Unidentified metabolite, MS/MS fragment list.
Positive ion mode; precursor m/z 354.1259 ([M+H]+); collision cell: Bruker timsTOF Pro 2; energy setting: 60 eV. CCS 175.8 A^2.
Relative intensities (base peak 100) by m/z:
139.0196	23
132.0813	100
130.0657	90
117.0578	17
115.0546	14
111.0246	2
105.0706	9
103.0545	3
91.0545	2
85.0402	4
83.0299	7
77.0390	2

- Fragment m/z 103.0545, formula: C8H7+
- Which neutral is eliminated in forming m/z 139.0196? C12H13N3O
- what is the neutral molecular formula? C19H16FN3O3
- Groups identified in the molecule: amide, phenol, benzene ring, aryl fluoride
- Substance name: 3-fluoro-2-[3-(5-methyl-1,3,4-oxadiazol-2-yl)-1,2,3,4-tetrahydroisoquinoline-2-carbonyl]phenol
- Molecular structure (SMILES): Cc1nnc(C2Cc3ccccc3CN2C(=O)c2c(O)cccc2F)o1
